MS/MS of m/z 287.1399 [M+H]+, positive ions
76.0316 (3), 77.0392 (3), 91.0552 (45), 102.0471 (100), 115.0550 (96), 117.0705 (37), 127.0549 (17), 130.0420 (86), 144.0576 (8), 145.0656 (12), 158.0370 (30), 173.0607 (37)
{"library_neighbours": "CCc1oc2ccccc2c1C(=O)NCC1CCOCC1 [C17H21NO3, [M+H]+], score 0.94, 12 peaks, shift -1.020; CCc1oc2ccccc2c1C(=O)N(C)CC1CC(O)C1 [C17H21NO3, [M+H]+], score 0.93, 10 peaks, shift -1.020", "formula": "C16H18N2O3", "fragments": "173.0607 C11H9O2+, 158.0370 C10H6O2+, 130.0420 C9H6O+, 127.0549 C10H7+, 117.0705 C9H9+, 115.0550 C9H7+, 102.0471 C8H6+, 91.0552 C7H7+", "diagnostic_ions": "77.0392 = phenyl", "smiles": "CCc1oc2ccccc2c1C(=O)N1CC(C)(C(N)=O)C1", "instrument": "Bruker timsTOF Pro 2", "collision_energy": "60 eV", "ccs": "167.3"}
